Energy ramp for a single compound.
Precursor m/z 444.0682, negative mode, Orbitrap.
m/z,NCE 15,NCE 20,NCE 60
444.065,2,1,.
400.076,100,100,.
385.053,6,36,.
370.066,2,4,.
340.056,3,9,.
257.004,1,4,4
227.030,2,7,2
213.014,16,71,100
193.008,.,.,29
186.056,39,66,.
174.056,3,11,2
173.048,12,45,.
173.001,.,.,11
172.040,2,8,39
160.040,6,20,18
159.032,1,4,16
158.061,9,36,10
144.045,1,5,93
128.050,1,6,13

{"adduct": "[M-H]-", "fragments": "213.014 C8H3F6-, 193.008 C8H2F5-, 186.056 C11H8NO2-, 174.056 C10H8NO2-, 173.048 C10H7NO2-, 173.001 C8HF4-, 172.040 C10H6NO2-, 160.040 C9H6NO2-", "formula": "C20H13F6NO4", "smiles": "COc1cc(C=C(C#N)C(=O)O)ccc1OCc1ccc(C(F)(F)F)cc1C(F)(F)F", "name": "PROTAC ERRalpha ligand 2"}
